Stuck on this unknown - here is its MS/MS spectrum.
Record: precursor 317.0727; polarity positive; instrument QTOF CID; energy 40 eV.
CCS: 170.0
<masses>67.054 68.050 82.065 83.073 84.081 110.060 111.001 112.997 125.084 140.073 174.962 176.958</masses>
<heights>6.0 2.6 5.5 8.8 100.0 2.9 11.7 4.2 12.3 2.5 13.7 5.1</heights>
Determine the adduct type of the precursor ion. [M+H]+
What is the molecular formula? C13H17ClN2O3S
Compound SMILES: NC1CCCN(C(=O)CS(=O)(=O)c2ccc(Cl)cc2)C1
